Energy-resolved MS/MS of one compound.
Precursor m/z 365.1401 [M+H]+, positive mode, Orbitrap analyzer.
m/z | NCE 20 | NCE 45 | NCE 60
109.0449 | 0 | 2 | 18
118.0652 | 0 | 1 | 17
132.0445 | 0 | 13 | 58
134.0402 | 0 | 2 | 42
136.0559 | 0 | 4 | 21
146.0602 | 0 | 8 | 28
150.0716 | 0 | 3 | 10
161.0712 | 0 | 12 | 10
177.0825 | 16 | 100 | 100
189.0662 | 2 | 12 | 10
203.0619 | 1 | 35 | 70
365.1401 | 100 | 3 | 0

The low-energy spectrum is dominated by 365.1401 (C20H18FN4O2+), the high-energy spectrum by 177.0825 (C10H10FN2+).
Q: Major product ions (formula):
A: 203.0619 C11H8FN2O+, 189.0662 C10H9N2O2+, 177.0825 C10H10FN2+, 161.0712 C9H9N2O+, 146.0602 C9H8NO+, 132.0445 C8H6NO+, 118.0652 C8H8N+, 109.0449 C7H6F+
Q: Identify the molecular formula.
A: C20H17FN4O2
Q: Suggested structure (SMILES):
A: Cn1nc(-c2ccc(F)cc2)cc1C(=O)Nc1ccc2c(c1)C(=O)NCC2
